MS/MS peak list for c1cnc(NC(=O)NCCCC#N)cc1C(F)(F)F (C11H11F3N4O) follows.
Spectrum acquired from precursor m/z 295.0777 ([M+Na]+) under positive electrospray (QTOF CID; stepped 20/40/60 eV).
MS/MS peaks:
<peaks>
[94.0532,21],
[98.0380,29],
[133.0378,999] <C5H6N2NaO+>,
[134.0344,28] <C6H4N3O+>,
[139.0588,22],
[140.0606,55],
[174.0365,22],
[185.0404,32],
[295.0790,944] <C11H11F3N4NaO+>
</peaks>
Collision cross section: 169.3
